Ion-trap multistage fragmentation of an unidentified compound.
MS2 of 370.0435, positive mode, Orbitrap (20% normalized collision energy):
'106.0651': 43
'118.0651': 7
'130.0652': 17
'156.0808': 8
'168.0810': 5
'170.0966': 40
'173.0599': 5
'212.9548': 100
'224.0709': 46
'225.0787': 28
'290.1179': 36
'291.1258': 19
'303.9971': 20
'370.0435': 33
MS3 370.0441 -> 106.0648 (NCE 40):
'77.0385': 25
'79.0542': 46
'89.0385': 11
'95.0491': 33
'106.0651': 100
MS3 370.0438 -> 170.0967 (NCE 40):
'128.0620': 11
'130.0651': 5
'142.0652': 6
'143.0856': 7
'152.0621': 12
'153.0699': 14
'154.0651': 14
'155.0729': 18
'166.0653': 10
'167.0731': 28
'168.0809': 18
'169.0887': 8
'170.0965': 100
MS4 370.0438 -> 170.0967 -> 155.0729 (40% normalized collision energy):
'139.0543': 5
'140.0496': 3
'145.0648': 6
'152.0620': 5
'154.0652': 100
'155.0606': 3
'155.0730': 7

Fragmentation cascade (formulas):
C19H17BrNO2+ -(C12H9BrO2)-> C7H8N+
C19H17BrNO2+ -(C7H5BrO2)-> C12H12N+ -(CH3)-> C11H9N+
ADDUCT	[M+H]+
FORMULA	C19H16BrNO2
SMILES	Brc1cc2c(cc1C1Nc3ccccc3C3C=CCC31)OCO2
